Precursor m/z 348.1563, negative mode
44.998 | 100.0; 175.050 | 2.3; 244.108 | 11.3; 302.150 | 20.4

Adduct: [M+HCOO]-
Candidate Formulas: C14H23F2N3S (+0.1 ppm), C16H21N3O3 (-0.6 ppm), C8H23ClFN7O2 (-1.6 ppm), C10H22N7O2P (+2.8 ppm), C9H21N9OS (-2.9 ppm); 12 CHNOPSFCl formulas within 5 ppm
Formula: C16H21N3O3
Precursor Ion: C17H22N3O5-
Fragments: 302.150 C16H20N3O3-, 244.108 C13H14N3O2-
Smiles: CCC(O)c1nc2ccccc2n1CC(=O)N1CCOCC1
Instrument: Orbitrap ID-X
Collision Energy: NCE 15%
